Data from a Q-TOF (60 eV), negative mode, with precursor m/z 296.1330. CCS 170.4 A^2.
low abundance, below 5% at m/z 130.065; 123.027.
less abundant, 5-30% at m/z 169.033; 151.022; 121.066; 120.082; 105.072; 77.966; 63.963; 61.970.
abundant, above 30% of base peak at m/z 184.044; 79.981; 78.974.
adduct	[M-H]-
formula	C15H23NO3S
smiles	Cc1ccc(S(=O)(=O)NC2CCCCCC2O)c(C)c1
name	N-[(1R,2R)-2-hydroxycycloheptyl]-2,4-dimethylbenzene-1-sulfonamide
